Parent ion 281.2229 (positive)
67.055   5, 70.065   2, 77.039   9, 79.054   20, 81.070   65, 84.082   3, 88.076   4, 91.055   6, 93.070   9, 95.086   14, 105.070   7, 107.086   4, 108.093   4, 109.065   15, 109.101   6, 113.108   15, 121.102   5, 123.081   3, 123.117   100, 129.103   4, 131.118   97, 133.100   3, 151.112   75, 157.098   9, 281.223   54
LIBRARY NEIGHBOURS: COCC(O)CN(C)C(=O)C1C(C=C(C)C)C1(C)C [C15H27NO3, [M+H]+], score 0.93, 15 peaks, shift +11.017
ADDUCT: [M+H]+
FORMULA: C16H28N2O2
PRECURSOR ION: C16H29N2O2+
FRAGMENTS: 151.112 C10H15O+; 131.118 C6H15N2O+; 123.117 C9H15+; 113.108 C6H13N2+; 109.065 C7H9O+; 95.086 C7H11+; 81.070 C6H9+; 79.054 C6H7+
RDBE: 4
SMILES: C(O)CN1CCN(C(=O)C2C(C=C(C)C)C2(C)C)CC1
INSTRUMENT: Bruker timsTOF Pro 2
COLLISION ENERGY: 20/40/60 eV combined
CCS: 179.8
